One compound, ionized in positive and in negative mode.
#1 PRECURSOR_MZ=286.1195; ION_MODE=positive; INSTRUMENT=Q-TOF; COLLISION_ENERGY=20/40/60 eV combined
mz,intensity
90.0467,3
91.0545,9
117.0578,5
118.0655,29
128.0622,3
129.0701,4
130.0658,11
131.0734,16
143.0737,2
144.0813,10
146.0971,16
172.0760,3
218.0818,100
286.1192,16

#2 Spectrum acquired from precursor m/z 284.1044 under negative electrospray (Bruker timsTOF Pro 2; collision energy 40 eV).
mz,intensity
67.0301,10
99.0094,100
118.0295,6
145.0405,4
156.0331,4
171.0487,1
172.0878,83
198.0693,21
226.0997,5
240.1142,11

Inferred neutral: 285.1122 from 286.1195 as [M+H]+, 285.1117 from 284.1044 as [M-H]-
Suggest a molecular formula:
C15H15N3O3
Identify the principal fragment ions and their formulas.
from the [M+H]+ precursor, 218.0818 C12H12NO3+; 146.0971 C10H12N+; 131.0734 C9H9N+; 130.0658 C9H8N+; 118.0655 C8H8N+
Name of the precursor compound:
5-oxo-1-{3-[(1H-pyrazol-1-yl)methyl]phenyl}pyrrolidine-3-carboxylic acid
Deduced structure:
O=C(O)C1CC(=O)N(c2cccc(Cn3cccn3)c2)C1
